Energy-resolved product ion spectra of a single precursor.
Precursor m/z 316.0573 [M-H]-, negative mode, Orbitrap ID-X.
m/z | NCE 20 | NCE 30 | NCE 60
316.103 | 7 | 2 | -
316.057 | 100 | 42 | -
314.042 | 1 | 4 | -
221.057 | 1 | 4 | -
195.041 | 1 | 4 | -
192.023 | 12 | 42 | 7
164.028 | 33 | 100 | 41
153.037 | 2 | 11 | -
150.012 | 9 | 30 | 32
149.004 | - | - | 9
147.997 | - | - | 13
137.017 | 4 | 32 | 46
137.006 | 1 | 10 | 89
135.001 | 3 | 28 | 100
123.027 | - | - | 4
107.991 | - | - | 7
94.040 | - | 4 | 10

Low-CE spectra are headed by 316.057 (C15H14N3OS2-); high-CE spectra are headed by 135.001 (C6H3N2S-).
{"fragments": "192.023 C8H6N3OS-; 164.028 C7H6N3S-; 153.037 C8H9OS-; 150.012 C6H4N3S-; 147.997 C6H2N3S-; 137.017 C6H5N2S-; 137.006 C7H5OS-; 135.001 C6H3N2S-", "formula": "C15H15N3OS2", "smiles": "CSc1ccc(C(O)CNc2ncnc3ccsc23)cc1"}
